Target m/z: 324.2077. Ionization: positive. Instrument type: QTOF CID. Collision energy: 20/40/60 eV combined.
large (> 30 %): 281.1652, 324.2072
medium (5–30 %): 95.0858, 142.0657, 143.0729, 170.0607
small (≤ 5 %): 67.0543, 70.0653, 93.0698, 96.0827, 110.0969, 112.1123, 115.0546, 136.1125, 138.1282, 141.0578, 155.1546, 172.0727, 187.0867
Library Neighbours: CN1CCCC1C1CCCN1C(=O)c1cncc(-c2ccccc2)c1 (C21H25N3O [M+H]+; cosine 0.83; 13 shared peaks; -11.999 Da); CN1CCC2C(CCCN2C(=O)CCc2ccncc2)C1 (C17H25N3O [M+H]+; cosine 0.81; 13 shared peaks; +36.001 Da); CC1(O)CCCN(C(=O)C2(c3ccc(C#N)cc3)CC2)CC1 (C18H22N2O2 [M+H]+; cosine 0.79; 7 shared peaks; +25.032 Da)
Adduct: [M+H]+
Neutral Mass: 323.1998
Formula: C20H25N3O
Fragments: 281.1652 C18H21N2O+, 170.0607 C11H8NO+, 143.0729 C10H9N+, 142.0657 C10H8N+, 95.0858 C7H11+
Groups: amide; tertiary amine; benzene ring; pyridine; piperidine; pyrrolidine
Smiles: C12(CCCN1C(=O)Cc1cccc3ncccc13)CCN(C)CC2
